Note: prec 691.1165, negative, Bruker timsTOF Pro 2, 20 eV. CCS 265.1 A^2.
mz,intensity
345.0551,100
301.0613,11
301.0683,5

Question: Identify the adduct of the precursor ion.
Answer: [2M-H]-
Question: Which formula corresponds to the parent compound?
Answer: C16H14N2O5S
Question: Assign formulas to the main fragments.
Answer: 345.0551 C16H13N2O5S-
Question: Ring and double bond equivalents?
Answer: 11
